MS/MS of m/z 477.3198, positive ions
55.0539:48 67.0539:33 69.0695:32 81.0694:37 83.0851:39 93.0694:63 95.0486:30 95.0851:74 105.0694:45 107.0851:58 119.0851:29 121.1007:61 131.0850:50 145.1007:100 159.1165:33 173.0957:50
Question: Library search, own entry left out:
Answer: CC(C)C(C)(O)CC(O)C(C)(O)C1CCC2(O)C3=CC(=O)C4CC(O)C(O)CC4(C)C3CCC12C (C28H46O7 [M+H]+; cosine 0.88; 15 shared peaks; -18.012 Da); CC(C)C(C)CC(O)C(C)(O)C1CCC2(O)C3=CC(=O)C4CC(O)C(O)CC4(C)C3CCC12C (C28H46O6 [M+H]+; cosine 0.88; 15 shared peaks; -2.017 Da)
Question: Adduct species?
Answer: [M+H]+
Question: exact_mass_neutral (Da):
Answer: 476.3138
Question: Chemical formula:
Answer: C28H44O6
Question: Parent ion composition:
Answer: C28H45O6+
Question: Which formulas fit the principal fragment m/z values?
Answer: 173.0957 C12H13O+; 145.1007 C11H13+; 131.0850 C10H11+; 121.1007 C9H13+; 107.0851 C8H11+; 95.0851 C7H11+; 93.0694 C7H9+; 55.0539 C4H7+
Question: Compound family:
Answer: Bile acids, alcohols and derivatives
Question: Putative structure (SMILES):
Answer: C=C(CC(O)C(C)(O)C1CCC2(O)C3=CC(=O)C4CC(O)C(O)CC4(C)C3CCC12C)C(C)C
Question: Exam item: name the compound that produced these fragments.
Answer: Ergosta-7,24(28)-dien-6-one, 2,3,14,20,22-pentahydroxy-, (2beta,3beta,5beta,22R)-
Question: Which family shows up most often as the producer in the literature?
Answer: Polyporaceae
Question: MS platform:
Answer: Orbitrap ID-X
Question: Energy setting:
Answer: 60% (normalized)
